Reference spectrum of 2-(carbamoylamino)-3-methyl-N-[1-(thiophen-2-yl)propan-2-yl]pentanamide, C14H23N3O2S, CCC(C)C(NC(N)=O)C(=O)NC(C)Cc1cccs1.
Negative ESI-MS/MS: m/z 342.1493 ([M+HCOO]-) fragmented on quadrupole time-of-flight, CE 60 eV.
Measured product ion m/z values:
+++ (30-100%): m/z 96.004 [C5H4S-] 97.012 [C5H5S-]
++ (5-30%): m/z 155.118 [C8H15N2O-]
+ (0-5%): m/z 155.129
Collision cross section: 179.4
